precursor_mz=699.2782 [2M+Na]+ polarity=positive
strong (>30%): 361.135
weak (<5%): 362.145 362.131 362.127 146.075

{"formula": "C14H21F3N2O4", "smiles": "COCCC1COCCN1C(=O)C1CC(=O)N(CC(F)(F)F)C1", "instrument": "Bruker timsTOF Pro 2", "collision_energy": "stepped 20/40/60 eV", "ccs": "234.1"}
